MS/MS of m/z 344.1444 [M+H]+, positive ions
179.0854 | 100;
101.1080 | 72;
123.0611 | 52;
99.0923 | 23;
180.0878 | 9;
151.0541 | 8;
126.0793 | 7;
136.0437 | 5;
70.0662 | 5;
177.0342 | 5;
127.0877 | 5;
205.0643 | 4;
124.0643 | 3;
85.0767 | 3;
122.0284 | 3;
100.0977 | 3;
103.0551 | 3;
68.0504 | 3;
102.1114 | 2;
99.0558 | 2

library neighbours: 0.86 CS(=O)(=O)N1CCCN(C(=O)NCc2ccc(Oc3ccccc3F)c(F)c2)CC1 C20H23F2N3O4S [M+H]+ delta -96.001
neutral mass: 343.1366
formula: C15H22FN3O3S
fragments: 205.0643 C7H13N2O3S+, 136.0437 C4H10NO2S+, 127.0877 C6H11N2O+, 126.0793 C6H10N2O+, 123.0611 C8H8F+, 101.1080 C5H13N2+, 99.0923 C5H11N2+, 70.0662 C4H8N+
smiles: Cc1ccc(CNC(=O)N2CCCN(S(C)(=O)=O)CC2)cc1F
instrument: Bruker timsTOF Pro 2
collision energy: 40 eV
ccs: 173.6
